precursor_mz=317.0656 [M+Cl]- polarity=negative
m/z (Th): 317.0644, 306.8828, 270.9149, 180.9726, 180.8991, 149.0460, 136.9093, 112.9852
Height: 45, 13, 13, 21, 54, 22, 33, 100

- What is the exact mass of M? 282.0964
- Anyone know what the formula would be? C11H14N4O5
- Give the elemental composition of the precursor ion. C11H14ClN4O5-
- Likely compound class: Purine nucleosides
- Identify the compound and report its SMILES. Cn1cnc2c(ncn2C2OC(CO)C(O)C2O)c1=O
- Substance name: 1-Methylinosine
- Instrument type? Orbitrap ID-X
- Energy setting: NCE 15%
